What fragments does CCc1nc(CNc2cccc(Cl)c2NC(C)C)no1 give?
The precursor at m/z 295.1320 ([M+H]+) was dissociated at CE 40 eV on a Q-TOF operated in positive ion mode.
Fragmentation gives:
92.0491[113] C6H6N+; 93.0572[323]; 119.0604[142] C7H7N2+; 128.0264[517] C6H7ClN+; 144.0559[53]; 153.0218[273] C7H6ClN2+; 155.0373[1000] C7H8ClN2+; 161.0824[157]; 163.0058[63]; 167.0372[59] C8H8ClN2+; 168.0330[151]; 180.0328[135] C8H7ClN3+; 197.0839[66] C10H14ClN2+
